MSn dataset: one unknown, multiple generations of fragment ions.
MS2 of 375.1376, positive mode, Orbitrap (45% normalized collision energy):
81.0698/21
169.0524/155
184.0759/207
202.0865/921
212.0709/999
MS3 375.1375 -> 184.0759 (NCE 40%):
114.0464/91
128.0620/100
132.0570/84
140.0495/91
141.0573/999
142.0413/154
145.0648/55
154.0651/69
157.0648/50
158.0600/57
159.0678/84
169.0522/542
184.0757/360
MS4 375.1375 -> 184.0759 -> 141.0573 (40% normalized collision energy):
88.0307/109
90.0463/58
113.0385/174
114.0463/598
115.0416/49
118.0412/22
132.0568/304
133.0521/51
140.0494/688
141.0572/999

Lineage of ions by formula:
C19H23N2O4S+ -(C7H13NO3S)-> C12H10NO+ -(C2H3O)-> C10H7N+
1. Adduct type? [M+H]+
2. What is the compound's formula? C19H22N2O4S
3. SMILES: COc1ccc(-c2cncc(C(=O)NCC3CCS(=O)(=O)CC3)c2)cc1
